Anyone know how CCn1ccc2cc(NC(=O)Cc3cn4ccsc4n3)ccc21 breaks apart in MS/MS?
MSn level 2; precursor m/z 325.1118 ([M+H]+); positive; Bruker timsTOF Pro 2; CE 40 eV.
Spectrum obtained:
low, <5%: 132.0688 [C8H8N2+]
mid, 5-30%: 111.0019	161.1080 [C10H13N2+]	165.0125 [C7H5N2OS+]	187.0874 [C11H11N2O+]
high, >30%: 137.0176 [C6H5N2S+]
CCS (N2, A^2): 182.4
